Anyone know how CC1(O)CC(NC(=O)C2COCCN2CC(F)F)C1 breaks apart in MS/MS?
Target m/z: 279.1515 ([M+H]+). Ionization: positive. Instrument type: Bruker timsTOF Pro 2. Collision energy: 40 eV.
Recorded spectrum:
92.031 ... 2 (C3H4F2N+)
94.047 ... 6 (C3H6F2N+)
120.062 ... 12 (C5H8F2N+)
122.078 ... 16 (C5H10F2N+)
132.063 ... 2 (C6H8F2N+)
150.073 ... 100 (C6H10F2NO+)
